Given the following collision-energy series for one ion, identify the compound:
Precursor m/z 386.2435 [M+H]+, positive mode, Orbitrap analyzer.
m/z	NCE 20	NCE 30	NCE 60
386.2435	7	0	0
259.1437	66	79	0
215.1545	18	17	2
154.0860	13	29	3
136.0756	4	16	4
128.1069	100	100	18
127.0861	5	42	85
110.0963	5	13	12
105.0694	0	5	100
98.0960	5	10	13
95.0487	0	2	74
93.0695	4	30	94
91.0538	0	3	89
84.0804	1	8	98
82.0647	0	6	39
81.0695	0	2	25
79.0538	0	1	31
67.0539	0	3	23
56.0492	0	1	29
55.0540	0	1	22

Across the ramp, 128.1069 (C7H14NO+) is the base peak at the low end and 105.0694 (C8H9+) at the high end.
{"fragments": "259.1437 C15H19N2O2+, 215.1545 C14H19N2+, 154.0860 C8H12NO2+, 136.0756 C8H10NO+, 128.1069 C7H14NO+, 127.0861 C6H11N2O+, 110.0963 C7H12N+, 105.0694 C8H9+", "formula": "C22H31N3O3", "name": "N-[1-(3-phenylpropanoyl)piperidin-4-yl]-1-oxa-7-azaspiro[3.5]nonane-7-carboxamide", "smiles": "O=C(CCc1ccccc1)N1CCC(NC(=O)N2CCC3(CCO3)CC2)CC1"}
